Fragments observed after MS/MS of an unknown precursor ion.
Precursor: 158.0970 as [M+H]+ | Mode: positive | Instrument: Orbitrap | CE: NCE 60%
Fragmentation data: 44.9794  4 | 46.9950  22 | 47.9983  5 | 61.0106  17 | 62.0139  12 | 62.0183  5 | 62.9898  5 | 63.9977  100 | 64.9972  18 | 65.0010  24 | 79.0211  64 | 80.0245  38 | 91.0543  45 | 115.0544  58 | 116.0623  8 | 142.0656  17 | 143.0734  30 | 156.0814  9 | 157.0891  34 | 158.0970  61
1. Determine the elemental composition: C11H11N
2. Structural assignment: Cc1ccc2nc(C)ccc2c1
3. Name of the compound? 2,6-DIMETHYLQUINOLINE
